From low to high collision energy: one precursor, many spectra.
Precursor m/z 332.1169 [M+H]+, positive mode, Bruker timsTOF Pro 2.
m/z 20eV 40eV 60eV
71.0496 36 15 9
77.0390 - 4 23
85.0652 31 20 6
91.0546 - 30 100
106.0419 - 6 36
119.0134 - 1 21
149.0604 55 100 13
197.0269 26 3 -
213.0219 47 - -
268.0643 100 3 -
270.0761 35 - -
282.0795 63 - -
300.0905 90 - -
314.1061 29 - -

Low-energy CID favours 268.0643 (C12H14NO4S+), whereas high-energy CID favours 91.0546 (C7H7+).
{"formula": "C14H21NO6S", "smiles": "COCC(CCO)NS(=O)(=O)c1cccc(C(=O)OC)c1C"}
